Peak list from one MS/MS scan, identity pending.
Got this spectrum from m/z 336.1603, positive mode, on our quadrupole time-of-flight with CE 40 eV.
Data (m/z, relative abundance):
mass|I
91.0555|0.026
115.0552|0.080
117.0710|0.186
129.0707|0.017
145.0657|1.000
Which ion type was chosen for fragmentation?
[M+H]+
Which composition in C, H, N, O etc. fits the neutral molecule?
C21H21NO3
Candidate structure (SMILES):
O=C(O)C1CN(C(=O)c2ccc3c(c2)CCC3)CC1c1ccccc1
